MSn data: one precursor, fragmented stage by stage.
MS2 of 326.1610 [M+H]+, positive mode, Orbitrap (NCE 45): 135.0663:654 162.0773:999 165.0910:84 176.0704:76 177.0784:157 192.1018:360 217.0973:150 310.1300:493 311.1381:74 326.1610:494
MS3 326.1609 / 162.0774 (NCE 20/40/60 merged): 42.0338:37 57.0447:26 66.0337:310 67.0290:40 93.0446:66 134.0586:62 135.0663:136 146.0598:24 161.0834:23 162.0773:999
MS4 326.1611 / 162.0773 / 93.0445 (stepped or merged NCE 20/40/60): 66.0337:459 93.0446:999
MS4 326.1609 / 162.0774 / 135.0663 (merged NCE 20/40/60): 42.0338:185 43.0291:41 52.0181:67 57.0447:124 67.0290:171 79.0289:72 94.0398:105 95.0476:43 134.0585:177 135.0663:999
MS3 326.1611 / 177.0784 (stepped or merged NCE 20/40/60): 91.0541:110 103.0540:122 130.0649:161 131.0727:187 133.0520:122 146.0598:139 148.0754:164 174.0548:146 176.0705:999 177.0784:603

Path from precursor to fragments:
C17H20N5O2+, minus C10H12O2 gives C7H8N5+, minus CHN gives C6H7N4+
C17H20N5O2+, minus C7H9N4 gives C10H11NO2+
1. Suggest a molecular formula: C17H19N5O2
2. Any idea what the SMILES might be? COc1cc2c(cc1OC)CN(c1ccc3nnc(C)n3n1)CC2
